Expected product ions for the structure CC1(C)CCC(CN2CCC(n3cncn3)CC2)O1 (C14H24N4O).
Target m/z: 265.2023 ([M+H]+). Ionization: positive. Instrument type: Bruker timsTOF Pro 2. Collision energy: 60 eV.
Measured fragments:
INTENSE (> 30 %) at m/z 67.055	70.066	77.039	79.055	80.049	81.070	82.065	86.060	91.054	93.070	94.065	95.086	96.082	98.096	122.072	122.097.
CCS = 161.2
